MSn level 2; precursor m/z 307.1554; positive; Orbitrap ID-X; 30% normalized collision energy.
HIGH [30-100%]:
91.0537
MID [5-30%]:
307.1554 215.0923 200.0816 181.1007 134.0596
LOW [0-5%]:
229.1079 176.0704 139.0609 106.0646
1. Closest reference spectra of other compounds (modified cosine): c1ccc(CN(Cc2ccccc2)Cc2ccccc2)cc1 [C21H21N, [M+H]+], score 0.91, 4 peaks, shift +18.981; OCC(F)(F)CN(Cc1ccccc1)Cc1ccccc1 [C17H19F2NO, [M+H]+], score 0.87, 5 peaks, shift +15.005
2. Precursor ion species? [M+H]+
3. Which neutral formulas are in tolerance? C18H18N4O (+0.2 ppm), C10H19F5N4O (+0.7 ppm), C12H23ClF4N2 (-1.5 ppm); 13 CHNOPSFCl formulas within 5 ppm
4. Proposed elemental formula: C18H18N4O
5. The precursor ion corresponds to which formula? C18H19N4O+
6. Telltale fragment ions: 91.0537 = benzyl/tropylium
7. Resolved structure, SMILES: Nc1cc(=O)nc(N(Cc2ccccc2)Cc2ccccc2)[nH]1
